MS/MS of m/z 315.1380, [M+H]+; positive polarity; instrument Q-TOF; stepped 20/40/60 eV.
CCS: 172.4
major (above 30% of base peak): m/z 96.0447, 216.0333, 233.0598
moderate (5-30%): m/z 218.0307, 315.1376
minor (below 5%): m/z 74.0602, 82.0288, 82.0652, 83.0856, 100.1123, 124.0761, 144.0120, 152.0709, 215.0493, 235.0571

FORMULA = C14H22N2O4S
SMILES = Cc1cc(CS(=O)(=O)C(C)C(=O)NC2CCCCC2)no1
